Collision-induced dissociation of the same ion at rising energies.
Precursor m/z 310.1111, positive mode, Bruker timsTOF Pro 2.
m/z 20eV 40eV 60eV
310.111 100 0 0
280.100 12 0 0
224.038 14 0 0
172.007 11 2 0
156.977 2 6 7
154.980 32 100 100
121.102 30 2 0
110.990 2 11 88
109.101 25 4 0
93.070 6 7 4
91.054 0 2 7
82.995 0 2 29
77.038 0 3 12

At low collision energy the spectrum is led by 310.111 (C15H20NO4S+); at high energy, 154.980 (C6H3O3S+) takes over.
Which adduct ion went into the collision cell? [M+H]+
What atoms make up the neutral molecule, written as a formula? C15H19NO4S
2D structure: c1(C(=O)N2CCCC2C2CCOCC2)ccc(C(=O)O)s1
Title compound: 5-[2-(oxan-4-yl)pyrrolidine-1-carbonyl]thiophene-2-carboxylic acid
